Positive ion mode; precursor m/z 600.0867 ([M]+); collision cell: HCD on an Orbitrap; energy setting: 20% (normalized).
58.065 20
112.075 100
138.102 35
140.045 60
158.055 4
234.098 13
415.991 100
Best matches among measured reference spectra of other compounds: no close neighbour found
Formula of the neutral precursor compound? C24H24BrClN9O3+
Precursor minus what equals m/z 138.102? C17H12BrClN6O3
Are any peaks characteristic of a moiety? 58.065 = dimethyliminium
Best-matching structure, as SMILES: Cn1cnc([N+](=O)[O-])c1C[N+](C)(C)CC=CC(=O)Nc1cc2c(Nc3ccc(Cl)c(Br)c3)ncnc2cn1
Best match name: Tarloxotinib
